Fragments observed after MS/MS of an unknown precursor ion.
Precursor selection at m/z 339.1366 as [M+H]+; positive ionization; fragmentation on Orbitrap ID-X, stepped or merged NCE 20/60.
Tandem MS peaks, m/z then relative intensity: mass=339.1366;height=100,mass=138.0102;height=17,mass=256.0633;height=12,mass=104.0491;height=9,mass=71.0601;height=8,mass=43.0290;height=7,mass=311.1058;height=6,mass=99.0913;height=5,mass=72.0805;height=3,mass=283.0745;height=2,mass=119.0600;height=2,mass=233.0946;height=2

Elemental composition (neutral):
C19H19ClN4
Anyone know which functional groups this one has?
aniline nitrogen; benzene ring; aryl chloride
Please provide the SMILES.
CCN(CC)c1nc(-c2ccc(Cl)cc2)nnc1-c1ccccc1
